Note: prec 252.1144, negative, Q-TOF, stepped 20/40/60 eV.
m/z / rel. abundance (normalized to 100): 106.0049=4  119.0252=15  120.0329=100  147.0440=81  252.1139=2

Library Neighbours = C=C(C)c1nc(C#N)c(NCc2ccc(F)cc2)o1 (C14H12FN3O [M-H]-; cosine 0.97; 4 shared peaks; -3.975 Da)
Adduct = [M-H]-
Candidate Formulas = C7H17ClFN7 (-0.5 ppm), C15H15N3O (+0.6 ppm), C12H16FN3O2 (-3.9 ppm), C9H20ClN3O3 (+9.3 ppm); 10 CHNOPSFCl formulas within 10 ppm
Formula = C15H15N3O
Precursor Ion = C15H14N3O-
Smiles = c1(NCc2ccc(C)cc2)oc(C(=C)C)nc1C#N
